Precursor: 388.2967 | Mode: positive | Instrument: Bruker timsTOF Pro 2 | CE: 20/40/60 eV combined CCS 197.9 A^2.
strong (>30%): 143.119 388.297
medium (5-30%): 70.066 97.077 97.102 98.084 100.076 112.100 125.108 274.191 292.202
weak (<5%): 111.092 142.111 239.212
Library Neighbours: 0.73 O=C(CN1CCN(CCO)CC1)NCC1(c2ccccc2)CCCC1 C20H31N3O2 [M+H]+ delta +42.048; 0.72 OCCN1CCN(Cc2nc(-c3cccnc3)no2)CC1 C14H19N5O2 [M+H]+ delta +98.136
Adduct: [M+H]+
Neutral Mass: 387.2886
Formula: C23H37N3O2
Fragments: 292.202 C16H26N3O2+; 143.119 C7H15N2O+; 100.076 C5H10NO+
Groups: amide, tertiary amine, benzene ring, piperazine
Smiles: CCc1ccccc1NC(=O)CN1CCN(CCOC2CCCCC2C)CC1
